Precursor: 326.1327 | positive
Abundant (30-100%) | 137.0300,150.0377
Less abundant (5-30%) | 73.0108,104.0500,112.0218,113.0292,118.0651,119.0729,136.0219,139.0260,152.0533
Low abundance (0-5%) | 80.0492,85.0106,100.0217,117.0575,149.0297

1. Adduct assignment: [M+H]+
2. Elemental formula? C18H19N3OS
3. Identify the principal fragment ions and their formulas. 150.0377 C8H8NS+, 137.0300 C7H7NS+, 112.0218 C5H6NS+
4. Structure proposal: Cc1cnc(C(NC(=O)CCc2ccc(C#N)cc2)C2CC2)s1
5. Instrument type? Bruker timsTOF Pro 2
6. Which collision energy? 60 eV
7. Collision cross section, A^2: 171.9
